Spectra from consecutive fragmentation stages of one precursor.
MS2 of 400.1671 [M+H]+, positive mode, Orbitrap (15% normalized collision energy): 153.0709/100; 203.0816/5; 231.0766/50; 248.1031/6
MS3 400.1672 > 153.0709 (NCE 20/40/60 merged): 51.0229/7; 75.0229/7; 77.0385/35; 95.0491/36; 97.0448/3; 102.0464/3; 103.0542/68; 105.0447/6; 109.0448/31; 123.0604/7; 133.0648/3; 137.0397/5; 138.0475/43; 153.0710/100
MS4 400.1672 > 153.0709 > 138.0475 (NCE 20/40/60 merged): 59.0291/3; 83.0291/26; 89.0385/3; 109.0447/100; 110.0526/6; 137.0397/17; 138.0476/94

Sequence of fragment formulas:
C21H23FN3O4+ -(C12H13N3O3)-> C9H10FO+ -(CH3)-> C8H7FO+
1. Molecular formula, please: C21H22FN3O4
2. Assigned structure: c1(C(C)NC(=O)Cn2c(=O)n(CC)c(=O)c3ccccc32)cc(F)ccc1OC
